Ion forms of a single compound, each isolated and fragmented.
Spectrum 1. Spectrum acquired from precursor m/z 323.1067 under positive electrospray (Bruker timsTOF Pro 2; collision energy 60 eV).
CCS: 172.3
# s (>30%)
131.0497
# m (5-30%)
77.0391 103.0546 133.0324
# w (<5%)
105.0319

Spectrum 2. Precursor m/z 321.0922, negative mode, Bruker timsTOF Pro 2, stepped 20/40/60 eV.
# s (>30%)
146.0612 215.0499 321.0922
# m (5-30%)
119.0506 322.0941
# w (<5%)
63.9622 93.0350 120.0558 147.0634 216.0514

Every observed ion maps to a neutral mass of 322.0994 from 323.1067 as [M+H]+, 322.0995 from 321.0922 as [M-H]-.
What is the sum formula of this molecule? C15H18N2O4S. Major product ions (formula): from the [M-H]- precursor, 146.0612 C9H8NO-; 119.0506 C8H7O-. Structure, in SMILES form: O=C(NCc1cc2ccccc2o1)NCC1CCS(=O)(=O)C1.
